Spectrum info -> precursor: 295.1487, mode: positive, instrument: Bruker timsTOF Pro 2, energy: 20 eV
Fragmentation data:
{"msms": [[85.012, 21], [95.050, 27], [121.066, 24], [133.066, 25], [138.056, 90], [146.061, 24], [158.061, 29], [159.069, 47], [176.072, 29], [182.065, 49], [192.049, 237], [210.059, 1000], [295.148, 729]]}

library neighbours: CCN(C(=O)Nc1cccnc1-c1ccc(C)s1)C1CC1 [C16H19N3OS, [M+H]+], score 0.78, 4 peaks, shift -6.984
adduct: [M+H]+
neutral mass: 294.1402
candidate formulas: C12H23FN2O3S (+0.3 ppm), C23H18 (+1.9 ppm), C15H22N2O2S (+4.2 ppm), C7H18F4N6O2 (-4.5 ppm), C17H23ClO2 (+9.4 ppm); 26 CHNOPSFCl formulas within 10 ppm
formula: C15H22N2O2S
precursor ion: C15H23N2O2S+
fragments: 210.059 C10H12NO2S+; 192.049 C10H10NOS+; 182.065 C9H12NOS+; 159.069 C10H9NO+; 138.056 C7H8NO2+
smiles: O=C(NCC1CSC1)c1ccc(CN2CCCCC2)o1
